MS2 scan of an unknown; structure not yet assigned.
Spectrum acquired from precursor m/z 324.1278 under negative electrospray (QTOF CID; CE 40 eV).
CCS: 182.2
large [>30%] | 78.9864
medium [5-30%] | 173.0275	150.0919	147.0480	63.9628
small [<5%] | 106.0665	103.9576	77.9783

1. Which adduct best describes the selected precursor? [M-H]-
2. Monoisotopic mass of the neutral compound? 325.1348
3. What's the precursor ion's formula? C16H22NO4S-
4. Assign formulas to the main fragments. 173.0275 C7H9O3S-; 150.0919 C9H12NO-; 147.0480 C6H11O2S-; 78.9864 CH3O2S-; 63.9628 O2S-
5. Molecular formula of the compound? C16H23NO4S
6. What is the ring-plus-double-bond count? 6
7. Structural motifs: amide, benzene ring
8. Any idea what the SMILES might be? CCOCc1cccc(NC(=O)CS(=O)(=O)C2CCCC2)c1
